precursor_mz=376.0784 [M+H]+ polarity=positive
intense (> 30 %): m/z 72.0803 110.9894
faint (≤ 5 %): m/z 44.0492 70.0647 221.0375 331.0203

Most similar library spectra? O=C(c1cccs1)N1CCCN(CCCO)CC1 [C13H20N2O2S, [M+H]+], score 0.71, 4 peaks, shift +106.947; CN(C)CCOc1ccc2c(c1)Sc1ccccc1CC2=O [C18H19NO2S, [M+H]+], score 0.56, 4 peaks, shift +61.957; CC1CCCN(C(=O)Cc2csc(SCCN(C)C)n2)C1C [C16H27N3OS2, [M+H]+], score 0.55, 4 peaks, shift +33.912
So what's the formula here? C17H17N3O3S2
Count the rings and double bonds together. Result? 11
Proposed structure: c1ccc(C(=O)N(CCN(C)C)c2nc3cc4c(cc3s2)OCO4)s1
Which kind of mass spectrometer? Orbitrap ID-X
Collision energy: 60% (normalized)
